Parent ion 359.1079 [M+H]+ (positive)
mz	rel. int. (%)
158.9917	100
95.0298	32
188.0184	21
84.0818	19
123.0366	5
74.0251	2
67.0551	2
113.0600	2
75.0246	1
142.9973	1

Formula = C15H19FN2O5S
Fragments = 188.0184 C7H7FNO2S+, 158.9917 C6H4FO2S+, 95.0298 C6H4F+
Rdbe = 7
Groups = carboxylic acid, amide, sulfonamide, benzene ring, aryl fluoride
Smiles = O=C(CCNS(=O)(=O)c1ccc(F)cc1)NC(CC1CC1)C(=O)O
Name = 3-cyclopropyl-2-[3-(4-fluorobenzenesulfonamido)propanamido]propanoic acid
Instrument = Bruker timsTOF Pro 2
Collision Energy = 40 eV
Ccs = 180.9
